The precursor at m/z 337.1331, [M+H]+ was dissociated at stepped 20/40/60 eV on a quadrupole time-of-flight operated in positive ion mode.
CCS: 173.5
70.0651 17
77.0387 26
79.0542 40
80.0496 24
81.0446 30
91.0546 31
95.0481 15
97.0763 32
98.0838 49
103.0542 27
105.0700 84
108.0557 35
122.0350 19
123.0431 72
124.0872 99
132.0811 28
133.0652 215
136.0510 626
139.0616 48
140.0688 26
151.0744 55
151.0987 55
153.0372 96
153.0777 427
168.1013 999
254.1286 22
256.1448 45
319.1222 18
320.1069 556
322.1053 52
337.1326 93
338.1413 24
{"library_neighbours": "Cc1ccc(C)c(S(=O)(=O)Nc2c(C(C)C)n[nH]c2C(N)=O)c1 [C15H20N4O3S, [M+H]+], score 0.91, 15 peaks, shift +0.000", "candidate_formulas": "C15H26ClO4P (+0.3 ppm), C15H20N4O3S (+0.6 ppm), C14H22ClFN2O4 (+1.8 ppm); 63 CHNOPSFCl formulas within 10 ppm", "formula": "C15H20N4O3S", "precursor_ion": "C15H21N4O3S+", "fragments": "320.1069 C15H18N3O3S+, 153.0777 C6H9N4O+, 153.0372 C8H9OS+, 151.0987 C7H11N4+, 136.0510 C6H6N3O+, 124.0872 C6H10N3+, 105.0700 C8H9+, 79.0542 C6H7+", "groups": "amide, sulfonamide, benzene ring, pyrazole", "name": "4-(3-ethylbenzenesulfonamido)-3-(propan-2-yl)-1H-pyrazole-5-carboxamide", "smiles": "CCc1cccc(S(=O)(=O)Nc2c(C(C)C)n[nH]c2C(N)=O)c1"}
